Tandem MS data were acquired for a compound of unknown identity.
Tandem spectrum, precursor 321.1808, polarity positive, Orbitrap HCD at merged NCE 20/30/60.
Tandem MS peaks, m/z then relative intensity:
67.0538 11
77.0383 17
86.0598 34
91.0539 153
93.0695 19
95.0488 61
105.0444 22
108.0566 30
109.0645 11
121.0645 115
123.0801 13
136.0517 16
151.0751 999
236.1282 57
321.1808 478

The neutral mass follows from [M+H]+ as 321.1808 - 1.0073 = 320.1735 Da.
Only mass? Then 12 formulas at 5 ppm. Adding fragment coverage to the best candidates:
C17H24N2O4 -0.3 ppm, 100%
C10H24N8O2S -2.4 ppm, 99%
C11H25N6O3P +3.0 ppm, 99%
C10H21FN8O3 +4.6 ppm, 99%
Fragment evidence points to C17H24N2O4; deviation -0.3 ppm, 7 rings plus double bonds.
Explained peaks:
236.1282 C13H18NO3+, loss of C4H7NO
151.0751 C9H11O2+, loss of C8H14N2O2
121.0645 C8H9O+, loss of C9H16N2O3
95.0488 C6H7O+, loss of C11H18N2O3
91.0539 C7H7+, loss of C10H18N2O4; benzyl/tropylium
86.0598 C4H8NO+, loss of C13H17NO3
Rough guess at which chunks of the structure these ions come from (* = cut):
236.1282 *C1CN(Cc2cc(OC)cc(OC)c2)CCO1
151.0751 *Cc1cc(OC)cc(OC)c1
86.0598 *C(=O)NC1CC1
The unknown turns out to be N-cyclopropyl-4-[(3,5-dimethoxyphenyl)methyl]morpholine-2-carboxamide; its formula is C17H24N2O4 and its SMILES is COc1cc(CN2CCOC(C(=O)NC3CC3)C2)cc(OC)c1.
